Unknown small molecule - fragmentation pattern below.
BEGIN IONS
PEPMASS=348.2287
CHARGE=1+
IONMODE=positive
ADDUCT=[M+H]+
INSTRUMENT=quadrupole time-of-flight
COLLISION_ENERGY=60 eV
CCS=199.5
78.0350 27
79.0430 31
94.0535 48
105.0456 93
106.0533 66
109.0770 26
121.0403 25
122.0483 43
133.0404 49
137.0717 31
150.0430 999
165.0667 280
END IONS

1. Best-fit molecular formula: C19H29N3O3
2. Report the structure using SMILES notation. COc1ncc(C)cc1NC(=O)N1CCC(OCC2CCCC2)CC1
